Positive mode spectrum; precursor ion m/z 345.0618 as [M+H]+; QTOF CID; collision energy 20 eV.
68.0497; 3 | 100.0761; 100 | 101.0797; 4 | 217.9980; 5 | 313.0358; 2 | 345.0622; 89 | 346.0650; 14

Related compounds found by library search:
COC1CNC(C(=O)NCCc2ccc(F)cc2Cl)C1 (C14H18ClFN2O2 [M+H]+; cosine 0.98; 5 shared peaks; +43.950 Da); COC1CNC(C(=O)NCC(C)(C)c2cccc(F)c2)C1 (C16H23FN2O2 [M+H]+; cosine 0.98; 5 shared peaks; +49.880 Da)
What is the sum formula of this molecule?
C14H18BrFN2O2
Q: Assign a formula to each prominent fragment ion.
217.9980 C8H10BrFN+, 100.0761 C5H10NO+, 68.0497 C4H6N+
Structure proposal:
COC1CNC(C(=O)NCCc2cc(Br)ccc2F)C1
